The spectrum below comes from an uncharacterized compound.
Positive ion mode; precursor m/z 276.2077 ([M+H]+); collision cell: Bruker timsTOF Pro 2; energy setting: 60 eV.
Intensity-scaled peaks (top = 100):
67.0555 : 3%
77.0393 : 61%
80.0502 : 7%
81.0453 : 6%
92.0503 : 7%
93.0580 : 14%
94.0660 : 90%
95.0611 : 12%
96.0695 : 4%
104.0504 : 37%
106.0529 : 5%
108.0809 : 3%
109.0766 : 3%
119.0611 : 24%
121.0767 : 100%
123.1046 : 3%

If [M+H]+ is correct, the neutral compound is 276.2077 - 1.0073 = 275.2004 Da.
Mass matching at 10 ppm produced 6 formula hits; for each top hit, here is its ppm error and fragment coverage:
C13H26FN3O2 -1.8 ppm, 3%
C16H25N3O +2.4 ppm, 100%
C9H22FN9 +8.0 ppm, 39%
Most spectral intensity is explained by C16H25N3O; it sits at +2.4 ppm with RDBE 6.
Interpreting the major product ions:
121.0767 C7H9N2+, loss of C9H17NO
119.0611 C7H7N2+, loss of C9H19NO
104.0504 C7H6N+, loss of C9H20N2O
95.0611 C5H7N2+, loss of C11H19NO
94.0660 C6H8N+, loss of C10H18N2O
93.0580 C6H7N+, loss of C10H19N2O
77.0393 C6H5+, loss of C10H21N3O
So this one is 1,2,2,3,3-pentamethyl-N-(4,5,6,7-tetrahydro-1H-1,3-benzodiazol-5-yl)cyclopropane-1-carboxamide, C16H25N3O, with SMILES CC1(C)C(C)(C)C1(C)C(=O)NC1CCc2[nH]cnc2C1.
